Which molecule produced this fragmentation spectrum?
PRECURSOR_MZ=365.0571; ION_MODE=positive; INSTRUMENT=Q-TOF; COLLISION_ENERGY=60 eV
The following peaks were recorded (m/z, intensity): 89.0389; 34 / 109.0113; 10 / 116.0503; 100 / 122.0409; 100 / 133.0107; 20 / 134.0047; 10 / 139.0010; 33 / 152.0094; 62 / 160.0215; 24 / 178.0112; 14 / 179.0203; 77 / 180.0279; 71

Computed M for [M+H]+: 365.0571 - 1.0073 = 364.0498
Taking C17H11F3N2O2S from the 166 candidates at 10 ppm (+1.3 ppm error, RDBE 12).
Fragment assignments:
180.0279 C9H7FNS+, loss of C8H5F2NO2
179.0203 C9H6FNS+, loss of C8H6F2NO2
160.0215 C9H6NS+, loss of C8H6F3NO2
These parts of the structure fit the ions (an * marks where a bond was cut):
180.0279 *c1cnc(-c2ccccc2F)s1
179.0203 *c1cnc(-c2ccccc2F)s1
160.0215 *c1cnc(-c2ccccc2*)s1
The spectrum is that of N-(3,5-difluoro-4-methoxyphenyl)-2-(2-fluorophenyl)-1,3-thiazole-5-carboxamide, C17H11F3N2O2S, SMILES COc1c(F)cc(NC(=O)c2cnc(-c3ccccc3F)s2)cc1F.
